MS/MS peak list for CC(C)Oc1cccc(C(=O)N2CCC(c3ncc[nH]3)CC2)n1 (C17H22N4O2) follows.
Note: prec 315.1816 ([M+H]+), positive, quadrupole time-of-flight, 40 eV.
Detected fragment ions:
```text
- 152.119 (100),
- 94.029 (60),
- 273.135 (44),
- 122.024 (35),
- 135.092 (15),
- 150.103 (13),
- 82.066 (4),
- 112.040 (2)
```
